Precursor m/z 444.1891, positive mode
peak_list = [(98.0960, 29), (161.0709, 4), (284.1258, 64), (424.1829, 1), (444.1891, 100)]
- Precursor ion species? [M+H]+
- MolecularFormula: C24H24F3N3O2
- Product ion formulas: 284.1258 C15H17F3NO+; 161.0709 C9H9N2O+; 98.0960 C6H12N+
- How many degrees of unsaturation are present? 13
- Putative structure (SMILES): Cc1nc2ccccc2c(=O)n1CC1CCN(C(=O)Cc2cccc(C(F)(F)F)c2)CC1
- Instrument: Orbitrap ID-X
- Energy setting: NCE 20%
